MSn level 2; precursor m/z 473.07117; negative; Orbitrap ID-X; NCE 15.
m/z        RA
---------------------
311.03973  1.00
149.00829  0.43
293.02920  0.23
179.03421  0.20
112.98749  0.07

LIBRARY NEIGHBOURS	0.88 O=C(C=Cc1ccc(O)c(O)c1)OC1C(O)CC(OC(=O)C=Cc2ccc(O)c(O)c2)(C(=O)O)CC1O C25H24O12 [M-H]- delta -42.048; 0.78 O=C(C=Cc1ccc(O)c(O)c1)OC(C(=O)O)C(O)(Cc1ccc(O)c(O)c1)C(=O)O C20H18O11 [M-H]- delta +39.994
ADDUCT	[M-H]-
CANDIDATE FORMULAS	C22H18O12 (-2.9 ppm), C13H21Cl2FN8O4S (+3.6 ppm), C10H16ClF5N8O6 (-3.6 ppm), C12H21ClFN8O5PS (+3.9 ppm); 234 CHNOPSFCl formulas within 5 ppm
FORMULA	C22H18O12
FRAGMENTS	311.03973 C13H11O9-; 293.02920 C13H9O8-; 179.03421 C9H7O4-; 149.00829 C4H5O6-; 112.98749 C4HO4-
RDBE	14
NP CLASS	Shikimates and Phenylpropanoids / Phenylpropanoids (C6-C3) / Cinnamic acids and derivatives
SMILES	O=C(C=Cc1ccc(O)c(O)c1)OC(C(=O)O)C(OC(=O)C=Cc1ccc(O)c(O)c1)C(=O)O
NAME	Chicoric acid
